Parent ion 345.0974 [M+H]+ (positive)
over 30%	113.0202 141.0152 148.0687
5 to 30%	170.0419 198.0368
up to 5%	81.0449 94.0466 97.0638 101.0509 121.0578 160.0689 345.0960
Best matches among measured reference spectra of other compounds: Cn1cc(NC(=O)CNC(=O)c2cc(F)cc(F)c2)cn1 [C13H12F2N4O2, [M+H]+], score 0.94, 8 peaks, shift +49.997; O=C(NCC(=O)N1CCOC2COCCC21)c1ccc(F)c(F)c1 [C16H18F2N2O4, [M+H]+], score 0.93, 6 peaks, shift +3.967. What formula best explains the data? C14H12F4N4O2. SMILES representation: O=C(CNC(=O)c1ccc(F)c(F)c1)Nc1cnn(CC(F)F)c1. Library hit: N-[1-(2,2-difluoroethyl)-1H-pyrazol-4-yl]-2-[(3,4-difluorophenyl)formamido]acetamide. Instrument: Bruker timsTOF Pro 2. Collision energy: stepped 20/40/60 eV. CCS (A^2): 182.2.
